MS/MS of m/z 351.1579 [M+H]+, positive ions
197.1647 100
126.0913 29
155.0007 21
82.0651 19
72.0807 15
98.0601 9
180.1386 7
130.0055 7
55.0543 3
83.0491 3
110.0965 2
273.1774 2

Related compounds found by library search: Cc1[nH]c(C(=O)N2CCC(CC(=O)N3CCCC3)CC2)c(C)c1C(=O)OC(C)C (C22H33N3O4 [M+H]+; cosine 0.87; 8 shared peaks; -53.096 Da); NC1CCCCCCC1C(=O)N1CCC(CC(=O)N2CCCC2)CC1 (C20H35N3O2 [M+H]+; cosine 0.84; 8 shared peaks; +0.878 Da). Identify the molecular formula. C17H23ClN4O2. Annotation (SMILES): O=C(CC1CCN(C(=O)Nc2cc(Cl)ccn2)CC1)N1CCCC1. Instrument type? Orbitrap ID-X. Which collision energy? NCE 15/20/60 merged.
